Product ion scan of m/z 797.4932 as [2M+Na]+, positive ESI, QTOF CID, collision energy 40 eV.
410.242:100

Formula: C22H33N3O3
